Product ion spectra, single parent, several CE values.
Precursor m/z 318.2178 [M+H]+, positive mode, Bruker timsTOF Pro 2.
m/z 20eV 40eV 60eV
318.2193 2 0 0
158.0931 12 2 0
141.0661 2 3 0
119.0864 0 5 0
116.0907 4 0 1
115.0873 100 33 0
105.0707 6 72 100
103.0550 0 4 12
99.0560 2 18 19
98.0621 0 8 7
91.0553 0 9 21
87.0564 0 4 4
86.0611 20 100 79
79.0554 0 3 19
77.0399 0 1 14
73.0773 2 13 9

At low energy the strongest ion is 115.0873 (C5H11N2O+), but at high energy 105.0707 (C8H9+) outgrows it.
{"fragments": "158.0931 C6H12N3O2+; 115.0873 C5H11N2O+; 105.0707 C8H9+; 103.0550 C8H7+; 99.0560 C4H7N2O+; 86.0611 C4H8NO+; 79.0554 C6H7+; 77.0399 C6H5+", "formula": "C18H27N3O2", "smiles": "CCC(NC(=O)N1CCNC(=O)CC1)C(C)(C)c1ccccc1"}
